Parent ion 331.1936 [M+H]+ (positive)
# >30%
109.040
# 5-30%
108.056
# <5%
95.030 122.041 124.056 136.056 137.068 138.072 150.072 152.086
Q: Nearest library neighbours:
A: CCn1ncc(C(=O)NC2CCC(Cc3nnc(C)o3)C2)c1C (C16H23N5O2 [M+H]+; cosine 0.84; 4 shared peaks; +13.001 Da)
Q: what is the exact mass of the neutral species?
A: 330.1856
Q: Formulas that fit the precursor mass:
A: C18H23FN4O (+2.2 ppm), C10H22N10O3 (-4.0 ppm), C17H27FO5 (+6.3 ppm), C12H28ClFN4O3 (+8.9 ppm); 29 CHNOPSFCl formulas within 10 ppm
Q: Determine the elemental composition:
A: C18H23FN4O
Q: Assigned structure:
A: c1(F)cccc(N2CCN(C(=O)c3cc(C)nn3CC)C(C)C2)c1
Q: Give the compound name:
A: 1-(1-ethyl-3-methyl-1H-pyrazole-5-carbonyl)-4-(3-fluorophenyl)-2-methylpiperazine
Q: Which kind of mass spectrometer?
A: Bruker timsTOF Pro 2
Q: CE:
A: 60 eV
Q: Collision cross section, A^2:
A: 183.8
